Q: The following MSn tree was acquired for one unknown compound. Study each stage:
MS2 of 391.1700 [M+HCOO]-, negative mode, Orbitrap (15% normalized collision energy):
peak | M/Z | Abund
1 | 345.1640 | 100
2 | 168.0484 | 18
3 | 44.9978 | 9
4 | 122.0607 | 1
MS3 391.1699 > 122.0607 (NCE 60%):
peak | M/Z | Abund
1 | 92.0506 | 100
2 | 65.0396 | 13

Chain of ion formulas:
C20H27N2O4S- -(C13H19NO3S)-> C7H8NO-
- Candidate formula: C19H26N2O2S
- Predicted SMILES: C[S+]([O-])Cc1ccccc1NC(=O)NC1CC2CC1C1CCCC21
